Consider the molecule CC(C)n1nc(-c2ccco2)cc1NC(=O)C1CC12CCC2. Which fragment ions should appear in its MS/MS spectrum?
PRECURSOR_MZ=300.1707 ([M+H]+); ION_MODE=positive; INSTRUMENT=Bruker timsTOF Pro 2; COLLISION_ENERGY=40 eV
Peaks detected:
79.0546  11% [C6H7+]
81.0703  18% [C6H9+]
95.0607  7%
105.0451  10% [C6H5N2+]
109.0649  6% [C7H9O+]
122.0716  16% [C6H8N3+]
148.0508  12% [C7H6N3O+]
150.0664  100% [C7H8N3O+]
176.0458  14% [C8H6N3O2+]
188.0822  6% [C10H10N3O+]
212.0820  38% [C12H10N3O+]
230.0926  16% [C12H12N3O2+]
Collision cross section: 179.5
